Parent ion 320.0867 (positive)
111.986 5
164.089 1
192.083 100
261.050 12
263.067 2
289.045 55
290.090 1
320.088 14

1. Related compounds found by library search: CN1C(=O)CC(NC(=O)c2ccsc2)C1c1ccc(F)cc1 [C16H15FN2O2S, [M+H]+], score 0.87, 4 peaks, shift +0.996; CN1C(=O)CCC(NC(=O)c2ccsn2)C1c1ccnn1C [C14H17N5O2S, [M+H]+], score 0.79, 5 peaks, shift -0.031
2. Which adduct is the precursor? [M+H]+
3. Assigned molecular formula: C15H14FN3O2S
4. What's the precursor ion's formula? C15H15FN3O2S+
5. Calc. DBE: 10
6. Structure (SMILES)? CN1C(=O)CC(NC(=O)c2cscn2)C1c1ccc(F)cc1
7. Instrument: Bruker timsTOF Pro 2
8. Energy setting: 20 eV
9. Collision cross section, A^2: 173.8
